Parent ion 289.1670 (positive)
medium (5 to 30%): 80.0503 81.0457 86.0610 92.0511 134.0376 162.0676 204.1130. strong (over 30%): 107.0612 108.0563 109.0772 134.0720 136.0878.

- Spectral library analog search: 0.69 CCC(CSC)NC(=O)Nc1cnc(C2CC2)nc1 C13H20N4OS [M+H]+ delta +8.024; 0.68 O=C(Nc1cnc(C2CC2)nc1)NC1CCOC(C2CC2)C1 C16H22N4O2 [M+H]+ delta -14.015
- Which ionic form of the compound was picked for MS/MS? [M+H]+
- Candidate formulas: C10H23F3N4S (+0.6 ppm), C7H22ClFN8O (+2.8 ppm), C15H20N4O2 (+3.8 ppm); 17 CHNOPSFCl formulas within 10 ppm
- Which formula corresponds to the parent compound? C15H20N4O2
- What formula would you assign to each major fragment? 136.0878 C7H10N3+; 134.0720 C7H8N3+; 109.0772 C6H9N2+; 108.0563 C5H6N3+; 107.0612 C6H7N2+
- Assigned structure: O=C(CCCNC(=O)C1CC1)Nc1cnc(C2CC2)nc1
- Instrument: Bruker timsTOF Pro 2
- Which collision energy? 60 eV
- CCS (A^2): 174.4
